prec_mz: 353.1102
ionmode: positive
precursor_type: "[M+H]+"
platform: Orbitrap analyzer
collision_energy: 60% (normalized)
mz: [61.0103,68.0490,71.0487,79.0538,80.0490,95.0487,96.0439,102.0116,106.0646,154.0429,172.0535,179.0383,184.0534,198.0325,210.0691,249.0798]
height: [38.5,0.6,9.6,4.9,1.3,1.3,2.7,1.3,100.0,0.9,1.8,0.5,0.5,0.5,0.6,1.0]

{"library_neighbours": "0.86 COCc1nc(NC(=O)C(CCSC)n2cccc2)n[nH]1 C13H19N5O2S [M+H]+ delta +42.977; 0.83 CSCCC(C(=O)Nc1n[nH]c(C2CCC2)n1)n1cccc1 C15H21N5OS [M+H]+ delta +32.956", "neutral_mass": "352.1028", "candidate_formulas": "C15H20N4O2S2 (+0.4 ppm), C13H19F6O2P (+0.7 ppm), C13H24Cl2F2O4 (+2.7 ppm), C25H17Cl (+3.0 ppm), C20H17FN2OS (-4.7 ppm); 58 CHNOPSFCl formulas within 5 ppm", "formula": "C15H20N4O2S2", "fragments": "106.0646 C7H8N+, 79.0538 C6H7+, 71.0487 C4H7O+, 61.0103 C2H5S+", "groups": "amide; thioether", "smiles": "CSCCC(C(=O)Nc1nnc(C2CCCO2)s1)n1cccc1"}
